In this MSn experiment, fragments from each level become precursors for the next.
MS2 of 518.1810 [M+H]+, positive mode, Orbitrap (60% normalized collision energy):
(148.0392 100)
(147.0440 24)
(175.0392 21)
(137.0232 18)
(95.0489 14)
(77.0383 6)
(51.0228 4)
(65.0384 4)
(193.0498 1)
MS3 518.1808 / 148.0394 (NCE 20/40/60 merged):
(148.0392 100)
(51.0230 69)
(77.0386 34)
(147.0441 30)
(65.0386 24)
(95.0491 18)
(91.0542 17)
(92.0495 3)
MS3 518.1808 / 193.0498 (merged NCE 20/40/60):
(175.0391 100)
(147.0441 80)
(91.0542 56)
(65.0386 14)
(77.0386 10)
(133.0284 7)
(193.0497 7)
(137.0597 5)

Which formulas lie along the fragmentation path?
C29H28NO8+, minus C21H22O6 gives C8H6NO2+
C29H28NO8+, minus C19H19NO4 gives C10H9O4+
1. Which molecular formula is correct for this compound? C29H27NO8
2. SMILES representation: O=C(O)CCc1cc(C(=O)c2ccc(OC3CCCC3)cc2O)ccc1OCc1ccc2c(=O)[nH]oc2c1
